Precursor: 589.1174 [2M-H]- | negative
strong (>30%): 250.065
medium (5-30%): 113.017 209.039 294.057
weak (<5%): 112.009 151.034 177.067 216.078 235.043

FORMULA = C12H13N3O4S
FRAGMENTS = 250.065 C11H12N3O2S-, 113.017 C4H5N2S-
GROUPS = carboxylic acid, amide, thiazole
SMILES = CCc1noc(C)c1C(=O)NCc1nc(C(=O)O)cs1
NAME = 2-{[(3-ethyl-5-methyl-1,2-oxazol-4-yl)formamido]methyl}-1,3-thiazole-4-carboxylic acid
INSTRUMENT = Bruker timsTOF Pro 2
COLLISION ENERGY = 40 eV
CCS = 230.1
